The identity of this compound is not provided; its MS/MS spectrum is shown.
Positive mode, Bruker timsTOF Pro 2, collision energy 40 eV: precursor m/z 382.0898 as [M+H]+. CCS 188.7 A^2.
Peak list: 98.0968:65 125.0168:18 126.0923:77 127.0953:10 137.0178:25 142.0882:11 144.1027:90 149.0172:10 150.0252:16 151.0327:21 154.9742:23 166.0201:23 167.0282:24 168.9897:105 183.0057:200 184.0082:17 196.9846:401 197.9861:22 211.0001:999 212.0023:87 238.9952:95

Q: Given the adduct [M+H]+, what is the neutral mass? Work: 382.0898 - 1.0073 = 381.0825 Da.
Filtering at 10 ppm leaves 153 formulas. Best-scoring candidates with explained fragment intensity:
C14H13F2N7O2S +1.5 ppm, 100%
C13H12FN7O6 -2.1 ppm, 100%
C16H19N3O4S2 +2.2 ppm, 100%
The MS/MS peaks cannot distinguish C16H19N3O4S2 from C13H12FN7O6. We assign C16H19N3O4S2 (+2.2 ppm error, RDBE 9).
So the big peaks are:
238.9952 C9H7N2O2S2+, loss of C7H13NO2
211.0001 C8H7N2OS2+, loss of C8H13NO3
196.9846 C7H5N2OS2+, loss of C9H15NO3
183.0057 C7H7N2S2+, loss of C9H13NO4
168.9897 C6H5N2S2+, loss of C10H15NO4
144.1027 C7H14NO2+, loss of C9H6N2O2S2
126.0923 C7H12NO+, loss of C9H8N2O3S2
Everything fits CC1CCC(C(=O)O)CN1C(=O)CSCc1cc(=O)n2ccsc2n1, a C16H19N3O4S2 molecule.
